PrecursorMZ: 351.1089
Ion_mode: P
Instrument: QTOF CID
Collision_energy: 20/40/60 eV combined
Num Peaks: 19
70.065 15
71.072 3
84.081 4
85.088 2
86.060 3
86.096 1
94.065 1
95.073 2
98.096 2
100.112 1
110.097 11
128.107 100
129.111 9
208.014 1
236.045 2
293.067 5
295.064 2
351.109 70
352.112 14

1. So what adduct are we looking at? [M+H]+
2. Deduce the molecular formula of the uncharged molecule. C15H18ClF3N2O2
3. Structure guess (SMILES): CC1CN(CC(=O)Nc2ccc(Cl)c(C(F)(F)F)c2)CC(C)O1
